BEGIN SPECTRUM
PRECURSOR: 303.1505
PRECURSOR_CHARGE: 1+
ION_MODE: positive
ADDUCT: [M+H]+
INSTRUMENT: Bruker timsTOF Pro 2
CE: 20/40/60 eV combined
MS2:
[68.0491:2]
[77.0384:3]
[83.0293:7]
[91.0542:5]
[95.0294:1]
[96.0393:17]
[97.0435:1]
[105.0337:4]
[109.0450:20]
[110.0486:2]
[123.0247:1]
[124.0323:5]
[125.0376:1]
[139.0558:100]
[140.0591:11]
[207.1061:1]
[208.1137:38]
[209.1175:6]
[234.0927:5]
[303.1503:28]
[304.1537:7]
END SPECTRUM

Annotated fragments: 208.1137 C12H15FNO+; 139.0558 C8H8FO+; 109.0450 C7H6F+; 91.0542 C7H7+; 83.0293 C5H4F+. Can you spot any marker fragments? 109.0450 = fluorobenzyl; 91.0542 = benzyl/tropylium; 77.0384 = phenyl. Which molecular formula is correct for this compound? C17H19FN2O2. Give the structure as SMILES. O(c1cccnc1)C1CCN(Cc2cccc(OC)c2F)C1.
